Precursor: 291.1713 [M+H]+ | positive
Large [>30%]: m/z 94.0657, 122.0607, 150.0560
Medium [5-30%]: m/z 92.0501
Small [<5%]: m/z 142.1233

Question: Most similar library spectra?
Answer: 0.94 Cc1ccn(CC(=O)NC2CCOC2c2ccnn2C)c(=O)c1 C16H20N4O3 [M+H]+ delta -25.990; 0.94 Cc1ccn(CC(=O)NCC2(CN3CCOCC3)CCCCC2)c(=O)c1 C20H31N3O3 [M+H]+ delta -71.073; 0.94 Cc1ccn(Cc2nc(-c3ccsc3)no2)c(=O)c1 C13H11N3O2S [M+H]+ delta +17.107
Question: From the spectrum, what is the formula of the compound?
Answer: C16H22N2O3
Question: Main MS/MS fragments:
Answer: 150.0560 C8H8NO2+; 122.0607 C7H8NO+; 94.0657 C6H8N+
Question: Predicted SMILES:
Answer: Cc1ccn(CC(=O)N2CCC3(CCCOC3)C2)c(=O)c1
Question: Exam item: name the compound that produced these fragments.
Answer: 4-methyl-1-(2-{7-oxa-2-azaspiro[4.5]decan-2-yl}-2-oxoethyl)-1,2-dihydropyridin-2-one
Question: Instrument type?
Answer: Bruker timsTOF Pro 2
Question: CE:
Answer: stepped 20/40/60 eV
Question: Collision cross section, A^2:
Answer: 168.5
